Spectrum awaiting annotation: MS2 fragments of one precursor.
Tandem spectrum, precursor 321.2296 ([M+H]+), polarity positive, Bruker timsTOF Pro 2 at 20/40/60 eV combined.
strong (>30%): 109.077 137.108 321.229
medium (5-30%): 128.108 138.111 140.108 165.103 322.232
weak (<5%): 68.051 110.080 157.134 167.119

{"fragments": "165.103 C9H13N2O+; 140.108 C8H14NO+; 137.108 C8H13N2+; 128.108 C7H14NO+; 109.077 C6H9N2+", "formula": "C17H28N4O2", "rdbe": "6", "name": "N-[(4-cyclopropylmorpholin-2-yl)methyl]-2-(1-ethyl-3,5-dimethyl-1H-pyrazol-4-yl)acetamide", "smiles": "CCn1nc(C)c(CC(=O)NCC2CN(C3CC3)CCO2)c1C"}
